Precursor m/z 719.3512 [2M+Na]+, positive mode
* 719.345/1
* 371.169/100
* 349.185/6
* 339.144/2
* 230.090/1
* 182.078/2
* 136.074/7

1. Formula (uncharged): C17H24N4O4
2. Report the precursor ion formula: C34H48N8NaO8+
3. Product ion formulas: 371.169 C17H24N4NaO4+, 136.074 C6H11NNaO+
4. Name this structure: 2-(methoxymethyl)-1-[1-(pyrazin-2-yl)piperidine-4-carbonyl]pyrrolidine-2-carboxylic acid
5. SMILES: COCC1(C(=O)O)CCCN1C(=O)C1CCN(c2cnccn2)CC1
6. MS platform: Bruker timsTOF Pro 2
7. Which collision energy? stepped 20/40/60 eV
8. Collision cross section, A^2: 238.7
